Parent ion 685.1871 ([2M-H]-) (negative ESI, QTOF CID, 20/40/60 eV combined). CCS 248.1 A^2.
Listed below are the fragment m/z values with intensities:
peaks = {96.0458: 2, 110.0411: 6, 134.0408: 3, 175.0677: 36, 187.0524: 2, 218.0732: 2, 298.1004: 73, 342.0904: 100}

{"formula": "C17H14FN3O4", "fragments": "175.0677 C10H8FN2-", "smiles": "Cc1c(C(=O)NCc2ccc(C(=O)O)o2)cnn1-c1ccc(F)cc1"}
